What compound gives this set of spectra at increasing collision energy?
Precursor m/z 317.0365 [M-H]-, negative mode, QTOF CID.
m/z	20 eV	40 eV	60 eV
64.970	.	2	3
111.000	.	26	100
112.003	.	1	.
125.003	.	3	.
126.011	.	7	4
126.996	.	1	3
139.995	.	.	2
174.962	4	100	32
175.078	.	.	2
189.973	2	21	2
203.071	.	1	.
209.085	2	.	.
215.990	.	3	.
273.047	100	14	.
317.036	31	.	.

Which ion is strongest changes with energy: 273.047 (C11H14ClN2O2S-) at the low end, 111.000 (C6H4Cl-) at the high end.
{"formula": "C12H15ClN2O4S", "smiles": "N1(CC(=O)O)CCN(S(=O)(=O)c2ccc(Cl)cc2)CC1", "name": "2-[4-(4-chlorobenzenesulfonyl)piperazin-1-yl]acetic acid"}
